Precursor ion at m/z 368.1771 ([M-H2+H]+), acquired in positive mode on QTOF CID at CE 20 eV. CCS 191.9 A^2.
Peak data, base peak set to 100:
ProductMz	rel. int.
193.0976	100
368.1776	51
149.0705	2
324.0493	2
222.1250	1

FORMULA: C21H24FN3O2
SMILES: CC1Cc2c(C(=O)N3CC=C(c4ccccc4F)CC3)nn(C)c2C(C)O1
